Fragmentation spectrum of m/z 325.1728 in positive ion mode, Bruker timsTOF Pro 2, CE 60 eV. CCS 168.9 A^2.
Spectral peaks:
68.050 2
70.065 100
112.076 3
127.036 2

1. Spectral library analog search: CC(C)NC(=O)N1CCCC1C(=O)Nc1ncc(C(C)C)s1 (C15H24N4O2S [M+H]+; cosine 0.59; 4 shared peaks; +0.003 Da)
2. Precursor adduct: [M+H]+
3. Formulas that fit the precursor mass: C17H22F2N2O2 (+1.8 ppm), C14H29ClN2O2S (+5.2 ppm), C23H20N2 (+8.9 ppm), C16H24N2O5 (-9.2 ppm); 31 CHNOPSFCl formulas within 10 ppm
4. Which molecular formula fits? C17H22F2N2O2
5. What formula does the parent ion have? C17H23F2N2O2+
6. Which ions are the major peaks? 70.065 C4H8N+
7. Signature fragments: 70.065 = pyrrolinium (proline/pyrrolidine immonium)
8. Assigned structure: CC(=O)N1CCCC1C(=O)NC(C)CCc1ccc(F)c(F)c1
